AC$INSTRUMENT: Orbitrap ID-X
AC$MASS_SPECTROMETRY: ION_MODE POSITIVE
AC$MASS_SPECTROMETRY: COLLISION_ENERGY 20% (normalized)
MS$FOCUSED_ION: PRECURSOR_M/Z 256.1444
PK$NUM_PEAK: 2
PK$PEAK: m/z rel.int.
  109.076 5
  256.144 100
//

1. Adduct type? [M+H]+
2. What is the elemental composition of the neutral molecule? C15H17N3O
3. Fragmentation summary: 109.076 C6H9N2+
4. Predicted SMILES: Cc1ccccc1NC(=O)Cn1ccnc1C1CC1
5. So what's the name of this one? 2-(2-cyclopropyl-1H-imidazol-1-yl)-N-(2-methylphenyl)acetamide
